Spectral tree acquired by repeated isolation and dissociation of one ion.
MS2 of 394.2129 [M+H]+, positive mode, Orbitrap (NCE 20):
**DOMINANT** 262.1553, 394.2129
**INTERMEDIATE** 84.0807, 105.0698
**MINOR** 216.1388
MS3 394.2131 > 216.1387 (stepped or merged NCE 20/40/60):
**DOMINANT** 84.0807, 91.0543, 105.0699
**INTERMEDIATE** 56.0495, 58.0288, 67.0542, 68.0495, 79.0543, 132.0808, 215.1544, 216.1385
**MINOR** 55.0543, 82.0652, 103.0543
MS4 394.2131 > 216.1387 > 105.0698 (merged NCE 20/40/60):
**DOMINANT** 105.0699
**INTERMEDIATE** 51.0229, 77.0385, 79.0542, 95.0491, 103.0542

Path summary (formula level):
C23H28N3O3+ -(C9H10N2O2)-> C14H18NO+ -(C6H9NO)-> C8H9+
Deduce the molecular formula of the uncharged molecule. C23H27N3O3. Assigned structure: O=C(NC1CCN(C(=O)CCc2ccccc2)CC1)c1cc(C2CC2)[nH]c(=O)c1.
